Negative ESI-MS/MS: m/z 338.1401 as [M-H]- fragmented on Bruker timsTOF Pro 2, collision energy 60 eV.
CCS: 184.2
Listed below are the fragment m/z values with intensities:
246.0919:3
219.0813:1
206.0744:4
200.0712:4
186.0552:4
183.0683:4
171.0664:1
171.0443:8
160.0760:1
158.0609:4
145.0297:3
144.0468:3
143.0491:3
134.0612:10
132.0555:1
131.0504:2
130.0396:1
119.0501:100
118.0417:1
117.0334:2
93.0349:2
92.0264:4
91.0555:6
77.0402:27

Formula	C20H21NO4
Smiles	COc1cccc(C2CC(N(C)C(=O)c3ccc(C(=O)O)cc3)C2)c1
